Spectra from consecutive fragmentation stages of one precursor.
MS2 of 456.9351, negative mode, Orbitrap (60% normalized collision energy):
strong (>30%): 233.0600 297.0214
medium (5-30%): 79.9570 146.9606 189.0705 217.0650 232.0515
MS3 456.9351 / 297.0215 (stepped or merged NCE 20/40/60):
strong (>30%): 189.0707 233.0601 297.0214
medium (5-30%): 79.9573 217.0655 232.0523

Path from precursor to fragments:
C16H9O10S3-, minus O6S2 gives C16H9O4S-
Adduct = [M-H]-
Formula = C16H10O10S3
Class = Benzenoids / Pyrenes
Smiles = O=S(=O)(O)c1cc(O)c2ccc3c(S(=O)(=O)O)cc(S(=O)(=O)O)c4ccc1c2c34
Name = 8-Hydroxypyrene-1,3,6-trisulfonic acid
